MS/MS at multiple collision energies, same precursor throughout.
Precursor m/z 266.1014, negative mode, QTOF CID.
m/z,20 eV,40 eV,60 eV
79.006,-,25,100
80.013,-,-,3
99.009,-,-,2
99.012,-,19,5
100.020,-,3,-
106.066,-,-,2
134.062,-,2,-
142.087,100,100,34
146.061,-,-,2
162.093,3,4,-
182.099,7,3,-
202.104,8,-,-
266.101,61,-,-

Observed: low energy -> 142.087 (C7H12NO2-) base peak; high energy -> 79.006 (C4HNO-) base peak.
ADDUCT: [M-H]-
FRAGMENTS: 142.087 C7H12NO2-, 99.012 C4H2FNO-, 79.006 C4HNO-
FORMULA: C11H16F3NO3
SMILES: CC1(C(=O)O)CCCN(C(=O)CCC(F)(F)F)C1
